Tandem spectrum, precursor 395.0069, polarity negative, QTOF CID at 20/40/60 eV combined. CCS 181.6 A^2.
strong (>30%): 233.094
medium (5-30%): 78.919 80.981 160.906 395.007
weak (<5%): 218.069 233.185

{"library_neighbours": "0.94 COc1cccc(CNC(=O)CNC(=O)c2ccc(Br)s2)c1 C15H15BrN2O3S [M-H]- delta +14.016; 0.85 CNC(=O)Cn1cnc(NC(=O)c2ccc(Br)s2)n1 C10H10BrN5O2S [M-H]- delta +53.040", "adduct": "[M-H]-", "formula": "C16H17BrN2O3S", "fragments": "233.094 C12H13N2O3-, 160.906 C4H2BrS-, 80.981 C4HS-, 78.919 Br-", "rdbe": "9", "smiles": "N(C(=O)c1ccc(Br)s1)C(C)C(=O)NCc1cccc(OC)c1"}
